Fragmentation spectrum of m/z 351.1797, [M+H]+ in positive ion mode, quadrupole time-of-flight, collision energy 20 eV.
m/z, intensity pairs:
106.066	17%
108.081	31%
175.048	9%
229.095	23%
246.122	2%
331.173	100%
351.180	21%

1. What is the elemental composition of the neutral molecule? C18H21F3N4
2. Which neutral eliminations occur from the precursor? FH (hydrogen fluoride) to 331.173
3. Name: N-[(2-methylpyridin-3-yl)methyl]-1-[5-(trifluoromethyl)pyridin-2-yl]piperidin-4-amine
4. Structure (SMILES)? Cc1ncccc1CNC1CCN(c2ccc(C(F)(F)F)cn2)CC1
